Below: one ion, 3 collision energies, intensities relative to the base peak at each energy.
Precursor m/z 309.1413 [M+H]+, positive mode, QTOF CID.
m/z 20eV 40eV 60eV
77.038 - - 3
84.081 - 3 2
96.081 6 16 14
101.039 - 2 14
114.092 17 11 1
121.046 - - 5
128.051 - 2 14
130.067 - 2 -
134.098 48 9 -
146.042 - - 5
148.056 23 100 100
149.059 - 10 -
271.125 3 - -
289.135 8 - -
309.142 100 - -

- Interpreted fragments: 134.098 C6H13FNO+; 128.051 C6H7FNO+; 114.092 C6H12NO+; 101.039 C8H5+; 96.081 C6H10N+
- Formula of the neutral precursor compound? C16H18F2N2O2
- Propose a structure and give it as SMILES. O=C(Cc1c[nH]c2cc(F)ccc12)N1CCCC(F)(CO)C1
